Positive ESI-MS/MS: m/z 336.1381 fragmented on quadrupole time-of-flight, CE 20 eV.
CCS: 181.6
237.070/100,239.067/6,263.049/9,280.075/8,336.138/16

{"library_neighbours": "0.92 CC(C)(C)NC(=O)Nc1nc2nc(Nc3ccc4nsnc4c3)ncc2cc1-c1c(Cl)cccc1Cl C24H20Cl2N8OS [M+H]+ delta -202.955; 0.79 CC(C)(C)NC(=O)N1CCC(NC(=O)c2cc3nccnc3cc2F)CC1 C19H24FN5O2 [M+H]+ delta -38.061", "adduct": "[M+H]+", "candidate_formulas": "C16H18F5NO (-0.1 ppm), C8H23ClFN7O2S (+0.5 ppm), C16H21N3O3S (+1.4 ppm), C9H24ClFN5O3P (+5.6 ppm); 57 CHNOPSFCl formulas within 10 ppm", "formula": "C16H21N3O3S", "precursor_ion": "C16H22N3O3S+", "fragments": "280.075 C12H14N3O3S+; 263.049 C12H11N2O3S+; 237.070 C11H13N2O2S+", "smiles": "s1cc(-c2ccc(OC)cc2OC)nc1NC(=O)NC(C)(C)C"}
